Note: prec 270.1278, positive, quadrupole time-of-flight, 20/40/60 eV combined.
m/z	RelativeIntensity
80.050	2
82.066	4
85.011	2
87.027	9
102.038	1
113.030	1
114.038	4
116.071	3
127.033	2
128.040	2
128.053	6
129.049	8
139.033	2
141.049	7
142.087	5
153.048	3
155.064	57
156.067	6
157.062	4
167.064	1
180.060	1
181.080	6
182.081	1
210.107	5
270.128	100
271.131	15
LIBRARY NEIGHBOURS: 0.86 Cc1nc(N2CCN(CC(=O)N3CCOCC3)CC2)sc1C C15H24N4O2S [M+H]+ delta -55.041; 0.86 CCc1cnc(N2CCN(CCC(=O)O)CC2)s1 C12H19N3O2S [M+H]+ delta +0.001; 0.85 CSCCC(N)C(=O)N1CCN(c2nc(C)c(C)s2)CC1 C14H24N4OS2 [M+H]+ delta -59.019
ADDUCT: [M+H]+
FORMULA: C12H19N3O2S
FRAGMENTS: 210.107 C10H16N3S+, 181.080 C9H13N2S+, 155.064 C7H11N2S+, 142.087 C7H12NO2+, 141.049 C6H9N2S+, 129.049 C5H9N2S+, 114.038 C5H8NS+, 82.066 C5H8N+
NAME: methyl 2-[4-(4,5-dimethyl-1,3-thiazol-2-yl)piperazin-1-yl]acetate
SMILES: COC(=O)CN1CCN(c2nc(C)c(C)s2)CC1
